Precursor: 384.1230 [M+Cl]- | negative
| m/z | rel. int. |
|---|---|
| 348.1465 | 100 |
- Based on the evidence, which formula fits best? C19H19N5O2
- Structure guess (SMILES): CC(C)C(=O)Nc1cccc(NC(=O)c2cccc(-c3ncn[nH]3)c2)c1
- Instrument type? Orbitrap ID-X
- CE: 20% (normalized)
